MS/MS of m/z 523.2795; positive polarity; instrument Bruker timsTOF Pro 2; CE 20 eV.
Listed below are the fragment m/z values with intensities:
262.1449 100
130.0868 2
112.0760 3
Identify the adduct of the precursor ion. [2M+H]+. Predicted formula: C15H19NO3. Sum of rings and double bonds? 7. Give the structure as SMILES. O=C(O)CC1CC(NC(=O)CCc2ccccc2)C1.
